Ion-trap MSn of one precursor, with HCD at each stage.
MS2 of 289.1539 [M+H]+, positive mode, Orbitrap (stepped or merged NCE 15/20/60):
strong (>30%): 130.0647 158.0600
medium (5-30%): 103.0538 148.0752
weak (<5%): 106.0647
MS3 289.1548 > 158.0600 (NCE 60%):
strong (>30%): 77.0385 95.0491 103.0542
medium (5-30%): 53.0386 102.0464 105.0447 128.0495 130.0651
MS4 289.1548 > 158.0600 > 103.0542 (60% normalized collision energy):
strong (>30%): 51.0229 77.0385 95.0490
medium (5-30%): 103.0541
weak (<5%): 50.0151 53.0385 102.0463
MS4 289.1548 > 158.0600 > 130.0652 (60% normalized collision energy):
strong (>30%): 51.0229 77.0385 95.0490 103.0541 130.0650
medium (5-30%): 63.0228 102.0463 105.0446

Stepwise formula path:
C16H21N2O3+ -(C6H13NO2)-> C10H8NO+ -(C2HNO)-> C8H7+
C16H21N2O3+ -(C6H13NO2)-> C10H8NO+ -(CO)-> C9H8N+
{"formula": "C16H20N2O3", "smiles": "CC(C)CC(NC(=O)c1ccc2ccn(C)c2c1)C(=O)O"}
